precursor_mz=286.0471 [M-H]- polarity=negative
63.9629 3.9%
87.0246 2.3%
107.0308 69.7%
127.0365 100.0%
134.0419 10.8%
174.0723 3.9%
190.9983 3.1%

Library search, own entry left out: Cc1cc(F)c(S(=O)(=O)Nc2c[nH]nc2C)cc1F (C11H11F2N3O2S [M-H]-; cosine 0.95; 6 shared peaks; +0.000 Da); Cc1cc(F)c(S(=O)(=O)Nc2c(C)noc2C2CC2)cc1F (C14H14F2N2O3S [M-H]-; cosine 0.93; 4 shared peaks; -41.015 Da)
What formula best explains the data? C11H11F2N3O2S
What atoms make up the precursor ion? C11H10F2N3O2S-
Structure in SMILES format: Cc1cc(S(=O)(=O)Nc2c[nH]nc2C)c(F)cc1F
Instrument: Bruker timsTOF Pro 2
Energy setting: 40 eV
CCS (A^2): 158.8
